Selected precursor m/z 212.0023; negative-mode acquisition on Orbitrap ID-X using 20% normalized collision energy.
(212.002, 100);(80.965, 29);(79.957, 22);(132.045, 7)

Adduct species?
[M-H]-
Which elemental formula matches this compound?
C8H7NO4S
What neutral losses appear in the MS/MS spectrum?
O3S (sulfur trioxide) to 132.045
Which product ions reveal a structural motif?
79.957 = SO3 radical anion
Which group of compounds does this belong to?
Organic acids and derivatives / Organic sulfuric acids and derivatives
How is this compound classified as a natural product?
Alkaloids; Tryptophan alkaloids; Simple indole alkaloids
Please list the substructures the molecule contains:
sulfate ester, benzene ring, indole
Write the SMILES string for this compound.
O=S(=O)(O)Oc1c[nH]c2ccccc12
Q: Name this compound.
Indoxyl sulfate
Organism(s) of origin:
Persicaria tinctoria, Isatis tinctoria and 2 more
